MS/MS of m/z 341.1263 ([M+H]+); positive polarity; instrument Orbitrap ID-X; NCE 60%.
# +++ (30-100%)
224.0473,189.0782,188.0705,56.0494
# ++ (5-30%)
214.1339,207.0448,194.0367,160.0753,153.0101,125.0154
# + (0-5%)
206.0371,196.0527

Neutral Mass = 340.1190
Precursor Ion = C16H22ClN2O4+
Formula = C16H21ClN2O4
Groups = lactam; carbamate; benzene ring; aryl chloride
Smiles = CC(C)(C)OC(=O)NCCN1Cc2cc(Cl)ccc2OCC1=O
